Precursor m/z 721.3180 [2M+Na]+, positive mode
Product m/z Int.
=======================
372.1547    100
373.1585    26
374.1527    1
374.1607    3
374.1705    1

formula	C18H19N7O
fragments	372.1547 C18H19N7NaO+
instrument	Bruker timsTOF Pro 2
collision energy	20 eV
ccs	263.0
